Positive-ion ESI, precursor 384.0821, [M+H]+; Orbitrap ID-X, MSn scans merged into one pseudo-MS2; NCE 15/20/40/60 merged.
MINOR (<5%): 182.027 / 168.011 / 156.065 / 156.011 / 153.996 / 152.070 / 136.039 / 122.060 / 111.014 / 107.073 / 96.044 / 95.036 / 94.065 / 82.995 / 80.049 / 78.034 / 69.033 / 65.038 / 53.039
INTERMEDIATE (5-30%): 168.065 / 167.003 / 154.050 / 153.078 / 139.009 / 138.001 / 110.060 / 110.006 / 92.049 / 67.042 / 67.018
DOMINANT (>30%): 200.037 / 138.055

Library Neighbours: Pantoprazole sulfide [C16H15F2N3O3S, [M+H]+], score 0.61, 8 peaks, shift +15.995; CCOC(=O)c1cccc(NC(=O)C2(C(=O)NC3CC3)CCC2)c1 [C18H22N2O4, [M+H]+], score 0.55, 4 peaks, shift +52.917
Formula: C16H15F2N3O4S
Rdbe: 10
Groups: methoxy, benzene ring, pyridine, imidazole
Smiles: C(F)(F)Oc1ccc2nc([S+]([O-])Cc3nccc(OC)c3OC)[nH]c2c1
Name: pantoprazole
